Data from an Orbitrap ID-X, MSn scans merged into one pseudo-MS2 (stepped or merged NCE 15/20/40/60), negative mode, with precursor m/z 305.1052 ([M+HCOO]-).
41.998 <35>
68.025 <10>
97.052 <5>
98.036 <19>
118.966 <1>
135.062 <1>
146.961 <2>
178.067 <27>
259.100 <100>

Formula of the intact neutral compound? C13H13FN4O
Which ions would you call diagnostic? 41.998 = cyanate
Functional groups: amide; benzene ring; aryl fluoride
Structure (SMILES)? O=C(NCc1ncn[nH]1)C1CC1c1ccc(F)cc1
